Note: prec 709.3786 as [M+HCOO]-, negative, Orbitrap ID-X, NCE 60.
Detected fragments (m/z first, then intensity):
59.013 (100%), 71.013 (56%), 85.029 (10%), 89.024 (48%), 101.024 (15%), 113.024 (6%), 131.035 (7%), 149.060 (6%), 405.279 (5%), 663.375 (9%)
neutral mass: 664.3823
precursor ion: C37H57O13-
fragments: 101.024 C4H5O3-, 89.024 C3H5O3-, 85.029 C4H5O2-, 71.013 C3H3O2-, 59.013 C2H3O2-
diagnostic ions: 59.013 = acetate or sugar cross-ring ion
formula: C36H56O11
rdbe: 9
class: Prenol lipids / Triterpenoids
np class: Terpenoids / Triterpenoids
groups: carboxylic acid, ester, alcohol, methoxy, glycoside
smiles: COC(=O)C1(C)CCC2(C(=O)O)CCC3(C)C(=CCC4C5(C)CC(O)C(OC6OCC(O)C(O)C6O)C(C)(CO)C5CCC43C)C2C1
name: Esculentoside B
